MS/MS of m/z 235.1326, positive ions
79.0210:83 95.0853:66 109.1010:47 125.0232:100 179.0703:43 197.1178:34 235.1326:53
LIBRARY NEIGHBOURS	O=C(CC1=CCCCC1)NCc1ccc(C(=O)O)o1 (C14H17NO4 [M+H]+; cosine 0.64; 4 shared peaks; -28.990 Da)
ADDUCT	[M+H-2H2O]+
NEUTRAL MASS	270.1467
CANDIDATE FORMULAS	C14H22O5 (-1.0 ppm), C8H23N4O4P (+2.8 ppm), C7H22N6O3S (-3.5 ppm); 10 CHNOPSFCl formulas within 5 ppm
FORMULA	C14H22O5
CLASS	Organoheterocyclic compounds > Pyrans > Pyranones and derivatives
SMILES	C(C)(C(O)Cc1cc(O)c(C)c(=O)o1)C(O)C(C)C
INSTRUMENT	Orbitrap ID-X
COLLISION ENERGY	NCE 20
